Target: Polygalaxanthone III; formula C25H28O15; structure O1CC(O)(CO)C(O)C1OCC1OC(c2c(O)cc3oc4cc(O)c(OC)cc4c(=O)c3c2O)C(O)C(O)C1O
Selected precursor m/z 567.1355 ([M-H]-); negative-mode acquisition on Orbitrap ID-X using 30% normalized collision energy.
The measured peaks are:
major, above 30% of base peak:
315.050
moderate, 5-30%:
345.060, 567.134
minor, below 5%:
272.031, 357.060, 399.071
